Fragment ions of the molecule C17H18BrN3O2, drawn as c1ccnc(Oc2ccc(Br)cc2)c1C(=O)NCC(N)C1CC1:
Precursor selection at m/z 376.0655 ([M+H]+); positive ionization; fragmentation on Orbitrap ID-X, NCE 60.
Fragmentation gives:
mz,intensity
67.054,98
169.052,366
196.039,23
197.047,999
275.966,215
